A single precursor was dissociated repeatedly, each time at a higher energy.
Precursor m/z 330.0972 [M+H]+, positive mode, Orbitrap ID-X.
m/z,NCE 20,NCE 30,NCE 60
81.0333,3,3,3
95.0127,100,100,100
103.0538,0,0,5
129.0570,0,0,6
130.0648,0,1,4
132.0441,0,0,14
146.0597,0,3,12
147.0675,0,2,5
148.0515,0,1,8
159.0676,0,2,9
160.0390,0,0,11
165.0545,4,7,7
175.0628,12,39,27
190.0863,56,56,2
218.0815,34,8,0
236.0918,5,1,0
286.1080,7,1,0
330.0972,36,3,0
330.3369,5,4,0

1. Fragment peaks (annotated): 218.0815 C12H12NO3+; 190.0863 C11H12NO2+; 175.0628 C10H9NO2+; 160.0390 C9H6NO2+; 146.0597 C9H8NO+; 95.0127 C5H3O2+
2. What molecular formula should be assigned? C17H15NO6
3. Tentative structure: COc1ccc(-c2cc(COC(=O)c3ccco3)no2)cc1OC
